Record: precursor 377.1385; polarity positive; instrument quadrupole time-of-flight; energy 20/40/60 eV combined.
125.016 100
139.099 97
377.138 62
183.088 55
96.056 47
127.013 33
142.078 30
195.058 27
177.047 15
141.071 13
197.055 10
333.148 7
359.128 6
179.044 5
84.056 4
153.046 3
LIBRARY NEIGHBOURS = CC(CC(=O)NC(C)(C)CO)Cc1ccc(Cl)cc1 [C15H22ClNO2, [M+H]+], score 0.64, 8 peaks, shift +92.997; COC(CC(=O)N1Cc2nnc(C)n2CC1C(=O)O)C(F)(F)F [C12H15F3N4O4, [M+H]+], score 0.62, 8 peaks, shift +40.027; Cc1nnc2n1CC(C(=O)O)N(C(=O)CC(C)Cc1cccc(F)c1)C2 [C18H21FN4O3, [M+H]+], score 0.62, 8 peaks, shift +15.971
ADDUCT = [M+H]+
NEUTRAL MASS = 376.1302
FORMULA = C18H21ClN4O3
PRECURSOR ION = C18H22ClN4O3+
FRAGMENTS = 195.058 C11H12ClO+; 183.088 C7H11N4O2+; 177.047 C11H10Cl+; 142.078 C11H10+; 141.071 C11H9+; 139.099 C6H11N4+; 125.016 C7H6Cl+; 96.056 C4H6N3+
SMILES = Cc1nnc2n1CC(C(=O)O)N(C(=O)CC(C)Cc1ccc(Cl)cc1)C2
